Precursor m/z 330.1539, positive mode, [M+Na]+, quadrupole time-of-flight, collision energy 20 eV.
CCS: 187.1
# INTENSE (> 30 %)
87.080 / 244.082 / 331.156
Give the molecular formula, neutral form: C14H21N5O3. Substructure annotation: methoxy. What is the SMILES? CCC(C)(OC)c1noc(-c2cn(C3CCOCC3)nn2)n1.
